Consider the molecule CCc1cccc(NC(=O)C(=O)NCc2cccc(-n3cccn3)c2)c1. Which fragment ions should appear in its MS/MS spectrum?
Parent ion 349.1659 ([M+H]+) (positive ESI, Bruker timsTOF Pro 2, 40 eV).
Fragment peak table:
- High (> 30 %): 157.077 [C10H9N2+]
- Mid (5–30 %): 130.066 [C9H8N+], 156.069 [C10H8N2+]
- Low (≤ 5 %): 89.039 [C7H5+], 103.055 [C8H7+], 117.058 [C8H7N+], 122.097 [C8H12N+], 200.082 [C11H10N3O+]
CCS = 189.2
